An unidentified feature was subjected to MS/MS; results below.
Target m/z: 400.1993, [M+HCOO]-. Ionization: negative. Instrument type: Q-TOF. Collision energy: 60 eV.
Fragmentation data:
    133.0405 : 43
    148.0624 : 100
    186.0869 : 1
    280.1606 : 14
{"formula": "C19H25N5O2", "smiles": "c1cc(C)ccc1CC(C)N(C)c1ncnc2c1ncn2C(CO)CO"}
